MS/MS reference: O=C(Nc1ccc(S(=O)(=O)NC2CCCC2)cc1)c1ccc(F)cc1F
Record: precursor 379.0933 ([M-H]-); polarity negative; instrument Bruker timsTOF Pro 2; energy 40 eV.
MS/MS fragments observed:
mz_array = [93.0137, 113.0203, 133.0403, 197.0024, 199.0881, 201.1031, 211.0437, 212.0508, 222.0594, 231.0499, 265.0655, 379.0925];
intensity_array = [0.25, 0.39, 0.05, 0.04, 0.03, 0.18, 0.04, 0.07, 0.10, 0.13, 1.00, 0.03];
